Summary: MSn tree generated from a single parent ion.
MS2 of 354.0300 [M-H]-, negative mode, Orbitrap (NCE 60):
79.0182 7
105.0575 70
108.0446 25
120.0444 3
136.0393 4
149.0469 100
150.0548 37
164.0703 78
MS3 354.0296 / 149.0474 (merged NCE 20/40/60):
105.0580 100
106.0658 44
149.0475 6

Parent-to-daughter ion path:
C16H14Cl2NO4-, minus C8H7Cl2O2 gives C8H7NO2-
1. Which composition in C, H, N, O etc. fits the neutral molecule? C16H15Cl2NO4
2. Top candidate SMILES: COC(=O)C1=C(C)NC(C)=C(C(=O)O)C1c1cccc(Cl)c1Cl
3. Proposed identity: 4-(2,3-Dichlorophenyl)-5-(methoxycarbonyl)-2,6-dimethyl-1,4-dihydropyridine-3-carboxylic acid
